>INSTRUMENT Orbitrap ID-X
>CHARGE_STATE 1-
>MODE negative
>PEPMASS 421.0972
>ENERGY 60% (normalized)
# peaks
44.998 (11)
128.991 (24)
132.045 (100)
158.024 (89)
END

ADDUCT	[M+HCOO]-
NEUTRAL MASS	376.0990
CANDIDATE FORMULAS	C19H18ClFN2O3 (0.0 ppm), C11H16N6O9 (+3.0 ppm), C11H24N2O8S2 (+4.2 ppm), C11H16F4N4O6 (-4.3 ppm); 72 CHNOPSFCl formulas within 5 ppm
FORMULA	C19H18ClFN2O3
RDBE	11
GROUPS	amide; benzene ring; morpholine; aryl fluoride; aryl chloride
SMILES	O=C(Nc1ccc(CC(=O)N2CCOCC2)cc1)c1ccc(F)cc1Cl
